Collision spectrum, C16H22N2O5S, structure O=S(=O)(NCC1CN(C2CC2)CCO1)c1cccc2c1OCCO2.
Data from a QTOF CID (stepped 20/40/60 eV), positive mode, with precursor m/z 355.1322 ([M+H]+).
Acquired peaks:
big peaks: 107.013,355.132. mid-size peaks: 126.092,135.044,140.107,199.006. small peaks: 96.081,110.097,114.092,128.107.
